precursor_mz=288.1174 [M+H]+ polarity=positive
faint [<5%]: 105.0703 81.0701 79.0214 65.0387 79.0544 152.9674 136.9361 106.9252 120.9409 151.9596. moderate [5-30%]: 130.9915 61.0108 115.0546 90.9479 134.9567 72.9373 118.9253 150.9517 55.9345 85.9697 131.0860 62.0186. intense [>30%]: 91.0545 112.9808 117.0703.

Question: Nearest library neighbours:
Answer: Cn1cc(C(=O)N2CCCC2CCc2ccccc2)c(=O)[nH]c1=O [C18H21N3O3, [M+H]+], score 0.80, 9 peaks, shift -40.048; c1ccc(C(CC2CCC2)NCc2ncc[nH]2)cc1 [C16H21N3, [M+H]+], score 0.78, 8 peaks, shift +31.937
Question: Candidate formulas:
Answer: C10H20F2NO4P (+1.1 ppm), C10H12F3N7 (-1.8 ppm), C7H19ClFN7S (+2.1 ppm), C15H17N3OS (+3.1 ppm), C9H19F2N3O3S (-4.9 ppm); 13 CHNOPSFCl formulas within 5 ppm
Question: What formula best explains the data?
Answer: C15H17N3OS
Question: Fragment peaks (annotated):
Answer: 131.0860 C10H11+; 117.0703 C9H9+; 115.0546 C9H7+; 112.9808 C3HN2OS+; 91.0545 C7H7+
Question: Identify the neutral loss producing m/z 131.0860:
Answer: C5H7N3OS
Question: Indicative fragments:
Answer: 91.0545 = benzyl/tropylium
Question: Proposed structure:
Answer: O=C(c1cnsn1)N1CCCC1CCc1ccccc1
Question: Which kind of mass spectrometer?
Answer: Orbitrap ID-X
Question: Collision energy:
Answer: NCE 60
